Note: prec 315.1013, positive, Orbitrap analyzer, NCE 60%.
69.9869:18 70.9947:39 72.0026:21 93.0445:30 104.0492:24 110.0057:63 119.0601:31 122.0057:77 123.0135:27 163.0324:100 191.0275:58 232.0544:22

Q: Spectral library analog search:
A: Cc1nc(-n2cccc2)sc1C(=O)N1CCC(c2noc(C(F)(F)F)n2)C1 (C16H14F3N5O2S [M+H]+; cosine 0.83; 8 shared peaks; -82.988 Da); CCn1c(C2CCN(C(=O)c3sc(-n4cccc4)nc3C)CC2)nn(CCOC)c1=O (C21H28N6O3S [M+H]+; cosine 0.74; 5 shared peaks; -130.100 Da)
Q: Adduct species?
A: [M+H]+
Q: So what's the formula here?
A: C14H14N6OS
Q: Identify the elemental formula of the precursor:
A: C14H15N6OS+
Q: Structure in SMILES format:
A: Cc1nc(-n2cccc2)sc1C(=O)N1CC(n2ccnn2)C1
